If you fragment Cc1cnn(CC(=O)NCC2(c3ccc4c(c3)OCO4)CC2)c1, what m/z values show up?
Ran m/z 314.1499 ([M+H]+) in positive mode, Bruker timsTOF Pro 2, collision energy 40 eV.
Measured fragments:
m/z|Abundance [%]|Annotation
89.039|12|C7H5+
91.054|9|C7H7+
95.061|25|C5H7N2+
115.055|15|C9H7+
117.034|10|C8H5O+
117.070|43|C9H9+
127.055|6|C10H7+
135.044|20|C8H7O2+
145.065|24|C10H9O+
147.044|100|C9H7O2+
149.056|2|
175.075|2|C11H11O2+
Collision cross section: 174.2
